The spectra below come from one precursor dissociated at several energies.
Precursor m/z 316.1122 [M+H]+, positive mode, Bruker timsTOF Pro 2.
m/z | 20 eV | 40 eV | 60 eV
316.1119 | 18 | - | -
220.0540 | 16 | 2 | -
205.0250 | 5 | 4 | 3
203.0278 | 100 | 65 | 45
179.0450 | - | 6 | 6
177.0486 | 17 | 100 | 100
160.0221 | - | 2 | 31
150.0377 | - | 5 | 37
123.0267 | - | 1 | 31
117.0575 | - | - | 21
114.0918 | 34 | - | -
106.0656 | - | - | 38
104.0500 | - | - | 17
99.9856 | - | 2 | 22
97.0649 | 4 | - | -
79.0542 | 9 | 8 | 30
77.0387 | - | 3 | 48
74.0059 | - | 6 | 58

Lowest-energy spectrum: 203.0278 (C10H7N2OS+) on top. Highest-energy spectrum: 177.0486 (C9H9N2S+) on top.
Key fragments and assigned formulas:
220.0540 C10H10N3OS+; 203.0278 C10H7N2OS+; 177.0486 C9H9N2S+; 160.0221 C9H6NS+; 114.0918 C6H12NO+; 106.0656 C7H8N+; 104.0500 C7H6N+; 79.0542 C6H7+
Top-ranked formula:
C16H17N3O2S
Suggested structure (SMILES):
O=C(Nc1cc(-c2ccccc2)ns1)NC1C=CC(CO)C1
